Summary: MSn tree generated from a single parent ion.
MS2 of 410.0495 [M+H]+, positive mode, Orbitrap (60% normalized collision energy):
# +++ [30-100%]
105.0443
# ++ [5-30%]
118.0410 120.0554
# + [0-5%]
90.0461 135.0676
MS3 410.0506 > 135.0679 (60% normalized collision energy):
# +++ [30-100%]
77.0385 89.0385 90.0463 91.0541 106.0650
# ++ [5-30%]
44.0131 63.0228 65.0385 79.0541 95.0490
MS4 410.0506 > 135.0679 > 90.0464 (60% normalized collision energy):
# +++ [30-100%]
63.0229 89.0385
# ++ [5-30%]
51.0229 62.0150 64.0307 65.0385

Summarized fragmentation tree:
C20H17BrN3O2+ -(C12H8BrN2O)-> C8H9NO+ -(CH3NO)-> C7H6+
1. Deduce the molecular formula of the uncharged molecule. C20H16BrN3O2
2. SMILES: O=C(NN=Cc1ccncc1)c1ccc(COc2ccccc2Br)cc1
